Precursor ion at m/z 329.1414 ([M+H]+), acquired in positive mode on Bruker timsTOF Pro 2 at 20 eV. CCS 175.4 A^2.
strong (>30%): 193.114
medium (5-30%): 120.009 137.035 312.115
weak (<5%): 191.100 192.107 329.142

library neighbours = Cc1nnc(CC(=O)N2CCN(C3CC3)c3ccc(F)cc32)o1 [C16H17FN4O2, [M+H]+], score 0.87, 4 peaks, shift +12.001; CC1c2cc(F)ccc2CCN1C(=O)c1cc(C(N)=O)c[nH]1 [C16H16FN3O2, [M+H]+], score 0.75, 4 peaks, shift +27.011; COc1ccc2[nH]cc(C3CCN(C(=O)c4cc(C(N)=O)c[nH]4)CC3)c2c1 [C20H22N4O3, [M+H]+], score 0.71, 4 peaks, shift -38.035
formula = C17H17FN4O2
rdbe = 11
smiles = NC(=O)c1ccc(C(=O)N2CCN(C3CC3)c3ccc(F)cc32)[nH]1
name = 5-(4-cyclopropyl-7-fluoro-1,2,3,4-tetrahydroquinoxaline-1-carbonyl)-1H-pyrrole-2-carboxamide
